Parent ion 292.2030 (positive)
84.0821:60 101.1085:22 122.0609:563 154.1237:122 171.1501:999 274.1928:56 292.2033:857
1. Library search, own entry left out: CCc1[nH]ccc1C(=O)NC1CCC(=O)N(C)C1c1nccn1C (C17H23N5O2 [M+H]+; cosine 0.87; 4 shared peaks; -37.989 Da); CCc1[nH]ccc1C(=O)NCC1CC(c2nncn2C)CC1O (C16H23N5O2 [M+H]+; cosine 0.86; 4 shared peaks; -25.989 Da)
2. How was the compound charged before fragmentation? [M+H]+
3. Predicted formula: C16H25N3O2
4. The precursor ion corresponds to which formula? C16H26N3O2+
5. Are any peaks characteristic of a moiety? 84.0821 = tetrahydropyridinium (piperidine type)
6. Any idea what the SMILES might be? Cc1ccc(O)c(CNC2CCN(C(=O)C(C)C)CC2)n1
7. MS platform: Bruker timsTOF Pro 2
8. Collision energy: 20 eV
